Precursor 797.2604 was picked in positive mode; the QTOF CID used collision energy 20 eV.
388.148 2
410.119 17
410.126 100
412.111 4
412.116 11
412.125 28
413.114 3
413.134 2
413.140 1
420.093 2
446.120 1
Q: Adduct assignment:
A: [2M+Na]+
Q: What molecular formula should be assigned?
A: C20H22ClN3O3
